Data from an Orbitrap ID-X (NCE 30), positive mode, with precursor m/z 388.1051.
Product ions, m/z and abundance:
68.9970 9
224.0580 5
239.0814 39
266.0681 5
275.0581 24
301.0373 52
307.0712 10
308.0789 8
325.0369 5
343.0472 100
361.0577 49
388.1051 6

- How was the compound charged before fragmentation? [M+H]+
- What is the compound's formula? C19H18ClN3O4
- Candidate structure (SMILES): CCNC(=O)c1[nH]nc(-c2cc(Cl)c(O)cc2O)c1-c1ccc(OC)cc1
